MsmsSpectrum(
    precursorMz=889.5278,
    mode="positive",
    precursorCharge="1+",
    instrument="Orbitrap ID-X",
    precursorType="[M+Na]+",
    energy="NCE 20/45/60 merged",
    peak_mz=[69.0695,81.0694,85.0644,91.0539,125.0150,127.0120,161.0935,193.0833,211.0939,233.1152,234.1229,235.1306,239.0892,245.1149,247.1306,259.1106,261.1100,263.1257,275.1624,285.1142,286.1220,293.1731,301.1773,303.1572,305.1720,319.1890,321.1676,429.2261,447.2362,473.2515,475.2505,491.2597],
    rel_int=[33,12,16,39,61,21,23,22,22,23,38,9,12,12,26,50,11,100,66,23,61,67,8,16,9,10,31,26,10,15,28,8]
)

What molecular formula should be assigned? C47H78O14
Pathway, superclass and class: Polyketides / Polyethers / Polyether ionophores
What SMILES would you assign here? COC1CCC(OC2CC(C3(C)CCC4(CC(O)C(C)C(C(C)C=C(C)C(=O)C(C)CC(C)C(=O)O)O4)O3)OC3(OC(C4OC(O)(CO)C(C)CC4C)CC3C)C2C)OC1C
Identify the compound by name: Dianemycin
Genus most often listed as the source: Streptomyces
